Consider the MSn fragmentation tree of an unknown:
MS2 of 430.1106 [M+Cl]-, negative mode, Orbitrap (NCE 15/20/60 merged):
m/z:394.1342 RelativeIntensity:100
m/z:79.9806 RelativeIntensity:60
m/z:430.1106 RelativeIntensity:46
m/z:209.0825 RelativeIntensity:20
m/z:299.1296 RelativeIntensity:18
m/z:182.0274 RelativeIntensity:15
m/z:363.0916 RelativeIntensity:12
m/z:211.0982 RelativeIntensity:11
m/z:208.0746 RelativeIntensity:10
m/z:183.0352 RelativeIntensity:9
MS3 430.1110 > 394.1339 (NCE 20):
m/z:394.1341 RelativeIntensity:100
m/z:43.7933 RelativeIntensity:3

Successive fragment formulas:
C20H21ClN5O2S- -(ClH)-> C20H20N5O2S-
Which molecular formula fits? C20H21N5O2S. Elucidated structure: CC(Nc1nc(-c2cccnc2)nc2c1CCC2)c1cccc(S(N)(=O)=O)c1.
